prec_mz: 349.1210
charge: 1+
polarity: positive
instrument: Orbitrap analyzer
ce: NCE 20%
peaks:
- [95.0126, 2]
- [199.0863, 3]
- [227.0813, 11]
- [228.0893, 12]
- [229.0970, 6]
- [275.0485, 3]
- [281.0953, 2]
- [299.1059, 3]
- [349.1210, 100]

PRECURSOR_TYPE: [M+H]+. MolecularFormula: C17H20N2O4S. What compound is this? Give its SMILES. N1(C(=O)c2ccco2)CCc2ccc(NS(=O)(=O)CC(C)C)cc21.
